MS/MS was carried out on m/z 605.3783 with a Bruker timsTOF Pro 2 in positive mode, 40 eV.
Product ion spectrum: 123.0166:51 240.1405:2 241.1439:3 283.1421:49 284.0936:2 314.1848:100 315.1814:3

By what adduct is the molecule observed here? [2M+Na]+
Which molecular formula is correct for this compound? C16H25N3O2
Assigned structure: CCC(NCC(=O)NC(=O)NC)C(C)(C)c1ccccc1
